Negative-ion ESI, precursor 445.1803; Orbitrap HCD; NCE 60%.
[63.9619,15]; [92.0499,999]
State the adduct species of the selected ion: [M+HCOO]-. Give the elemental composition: C22H28N2O3S. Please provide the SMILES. CC(C)(C)c1ccc(CN(C(=O)Nc2ccccc2)C2CCS(=O)(=O)C2)cc1.
